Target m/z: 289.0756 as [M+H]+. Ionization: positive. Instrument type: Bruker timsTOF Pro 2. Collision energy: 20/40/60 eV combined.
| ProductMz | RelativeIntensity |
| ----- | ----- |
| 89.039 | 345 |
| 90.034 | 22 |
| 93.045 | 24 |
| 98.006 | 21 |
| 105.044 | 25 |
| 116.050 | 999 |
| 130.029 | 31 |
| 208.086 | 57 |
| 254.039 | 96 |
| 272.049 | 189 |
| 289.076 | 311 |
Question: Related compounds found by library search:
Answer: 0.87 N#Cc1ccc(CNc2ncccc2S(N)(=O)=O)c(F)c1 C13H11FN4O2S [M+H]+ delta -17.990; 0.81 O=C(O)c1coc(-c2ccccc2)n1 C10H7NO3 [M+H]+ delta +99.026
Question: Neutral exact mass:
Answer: 288.0681
Question: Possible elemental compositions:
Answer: C13H12N4O2S (+0.8 ppm), C10H19ClFO4P (-3.6 ppm), C8H13ClN8S (+3.8 ppm), C11H17N2O3PS (-5.0 ppm); 49 CHNOPSFCl formulas within 10 ppm
Question: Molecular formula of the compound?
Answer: C13H12N4O2S
Question: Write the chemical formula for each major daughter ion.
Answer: 272.049 C13H10N3O2S+; 254.039 C13H8N3OS+; 208.086 C13H10N3+; 116.050 C8H6N+; 89.039 C7H5+
Question: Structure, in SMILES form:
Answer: N#Cc1ccc(CNc2ncccc2S(N)(=O)=O)cc1
